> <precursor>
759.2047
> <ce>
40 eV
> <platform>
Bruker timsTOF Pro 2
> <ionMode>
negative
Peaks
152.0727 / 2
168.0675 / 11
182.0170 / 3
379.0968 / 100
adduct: [2M-H]-
formula: C17H18ClFN4O3
precursor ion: C34H35Cl2F2N8O6-
smiles: Cc1c(C(=O)NC2CCC(C(=O)O)CC2)nnn1-c1ccc(F)c(Cl)c1
name: 4-[1-(3-chloro-4-fluorophenyl)-5-methyl-1H-1,2,3-triazole-4-amido]cyclohexane-1-carboxylic acid
